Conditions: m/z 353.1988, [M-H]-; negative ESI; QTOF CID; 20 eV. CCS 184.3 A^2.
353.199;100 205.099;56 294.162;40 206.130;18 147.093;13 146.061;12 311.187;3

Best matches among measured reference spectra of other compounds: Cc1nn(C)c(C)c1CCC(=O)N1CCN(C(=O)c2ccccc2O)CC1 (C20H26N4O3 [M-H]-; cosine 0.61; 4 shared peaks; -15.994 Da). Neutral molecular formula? C20H26N4O2. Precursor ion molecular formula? C20H25N4O2-. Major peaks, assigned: 294.162 C18H20N3O-, 206.130 C11H16N3O-, 205.099 C11H13N2O2-, 147.093 C9H11N2-, 146.061 C9H8NO-. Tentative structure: [nH]1nc(C)c(C2CCCN2C(=O)CC(NC(C)=O)c2ccccc2)c1C.
